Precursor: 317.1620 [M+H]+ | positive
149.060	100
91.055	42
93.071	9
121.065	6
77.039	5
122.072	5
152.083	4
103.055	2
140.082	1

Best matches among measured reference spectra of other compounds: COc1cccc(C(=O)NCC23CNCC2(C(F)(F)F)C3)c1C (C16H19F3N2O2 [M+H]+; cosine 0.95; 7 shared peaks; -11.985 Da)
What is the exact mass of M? 316.1535
Formula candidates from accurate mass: C10H26Cl2N6O (+0.7 ppm), C16H20N4O3 (+3.7 ppm), C11H18F2N8O (-7.7 ppm); 35 CHNOPSFCl formulas within 10 ppm
Predicted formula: C16H20N4O3
Fragment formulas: 149.060 C9H9O2+; 121.065 C8H9O+; 93.071 C7H9+; 91.055 C7H7+; 77.039 C6H5+
Which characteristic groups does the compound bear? amide, methoxy, benzene ring
Which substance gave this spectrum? 3-methoxy-2-methyl-N-{[(2S,3S)-2-(1H-1,2,4-triazol-5-yl)oxolan-3-yl]methyl}benzamide
Annotation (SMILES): COc1cccc(C(=O)NCC2CCOC2c2ncn[nH]2)c1C
Which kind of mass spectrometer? Bruker timsTOF Pro 2
Energy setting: 40 eV
Collision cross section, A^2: 175.4
